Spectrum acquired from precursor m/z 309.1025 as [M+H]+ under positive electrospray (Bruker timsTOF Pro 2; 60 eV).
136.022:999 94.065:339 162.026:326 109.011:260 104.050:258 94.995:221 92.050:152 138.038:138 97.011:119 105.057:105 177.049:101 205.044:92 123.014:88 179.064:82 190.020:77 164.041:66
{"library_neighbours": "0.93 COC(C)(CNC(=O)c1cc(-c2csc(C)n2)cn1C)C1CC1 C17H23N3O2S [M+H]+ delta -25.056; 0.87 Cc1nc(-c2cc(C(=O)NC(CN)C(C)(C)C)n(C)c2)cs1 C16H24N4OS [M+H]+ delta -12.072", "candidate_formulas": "C13H16N4O3S (+3.0 ppm), C12H18ClFN2O4 (+4.3 ppm), C15H14F2N2O3 (-6.6 ppm); 55 CHNOPSFCl formulas within 10 ppm", "formula": "C13H16N4O3S", "smiles": "Cc1nc(-c2cc(C(=O)NCC(O)C(N)=O)n(C)c2)cs1", "name": "2-hydroxy-3-{[1-methyl-4-(2-methyl-1,3-thiazol-4-yl)-1H-pyrrol-2-yl]formamido}propanamide"}
